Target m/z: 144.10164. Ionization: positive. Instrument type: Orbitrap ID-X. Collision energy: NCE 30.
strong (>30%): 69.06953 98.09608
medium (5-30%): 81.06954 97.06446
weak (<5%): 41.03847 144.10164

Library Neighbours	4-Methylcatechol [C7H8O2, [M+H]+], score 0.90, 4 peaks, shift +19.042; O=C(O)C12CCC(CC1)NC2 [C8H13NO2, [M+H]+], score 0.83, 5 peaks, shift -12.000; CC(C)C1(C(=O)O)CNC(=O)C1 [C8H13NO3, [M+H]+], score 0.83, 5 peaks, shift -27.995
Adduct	[M+H]+
Formula	C7H13NO2
Precursor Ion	C7H14NO2+
Neutral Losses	CH2O2 (formic acid (or H2O + CO)) to 98.09608
Groups	carboxylic acid, primary amine
Smiles	NCC1(C(=O)O)CCCC1
